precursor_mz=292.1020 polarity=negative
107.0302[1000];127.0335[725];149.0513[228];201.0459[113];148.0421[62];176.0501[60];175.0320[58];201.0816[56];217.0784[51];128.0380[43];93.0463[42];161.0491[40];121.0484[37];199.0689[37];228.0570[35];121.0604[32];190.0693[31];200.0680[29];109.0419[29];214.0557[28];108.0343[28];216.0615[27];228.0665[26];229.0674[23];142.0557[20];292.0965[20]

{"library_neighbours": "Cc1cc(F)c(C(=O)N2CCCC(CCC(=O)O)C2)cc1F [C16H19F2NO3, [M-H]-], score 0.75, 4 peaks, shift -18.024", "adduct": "[M-H]-", "formula": "C13H13F2N5O", "precursor_ion": "C13H12F2N5O-", "rdbe": "9", "smiles": "c1c(F)c(C)cc(F)c1C(=O)NC(c1nn[nH]n1)C1CC1", "name": "N-[cyclopropyl(2H-1,2,3,4-tetrazol-5-yl)methyl]-2,5-difluoro-4-methylbenzamide", "instrument": "Bruker timsTOF Pro 2", "collision_energy": "40 eV", "ccs": "170.2"}
